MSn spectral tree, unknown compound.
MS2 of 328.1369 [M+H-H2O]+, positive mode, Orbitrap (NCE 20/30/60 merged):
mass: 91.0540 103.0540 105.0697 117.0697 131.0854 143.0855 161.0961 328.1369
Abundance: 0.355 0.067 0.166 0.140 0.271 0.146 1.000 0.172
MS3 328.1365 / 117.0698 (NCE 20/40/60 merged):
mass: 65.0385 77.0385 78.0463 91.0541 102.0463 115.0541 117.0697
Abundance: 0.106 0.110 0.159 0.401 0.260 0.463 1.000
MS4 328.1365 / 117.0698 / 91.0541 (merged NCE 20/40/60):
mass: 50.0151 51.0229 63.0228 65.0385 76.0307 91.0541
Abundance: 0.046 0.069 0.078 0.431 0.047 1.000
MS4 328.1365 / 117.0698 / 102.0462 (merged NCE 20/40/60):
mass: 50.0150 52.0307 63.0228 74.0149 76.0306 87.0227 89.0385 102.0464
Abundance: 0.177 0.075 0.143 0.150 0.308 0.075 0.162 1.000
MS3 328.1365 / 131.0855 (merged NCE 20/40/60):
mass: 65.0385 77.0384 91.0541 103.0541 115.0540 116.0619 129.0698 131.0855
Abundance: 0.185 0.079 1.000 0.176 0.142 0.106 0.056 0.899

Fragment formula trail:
C19H22NO2S+, minus C10H13NO2S gives C9H9+, minus C2H2 gives C7H7+
C19H22NO2S+, minus C10H13NO2S gives C9H9+, minus CH3 gives C8H6+
C19H22NO2S+, minus C9H11NO2S gives C10H11+
FORMULA	C19H23NO3S
SMILES	CC(O)(CNC(=O)C1(c2ccccc2)CCOCC1)c1cccs1
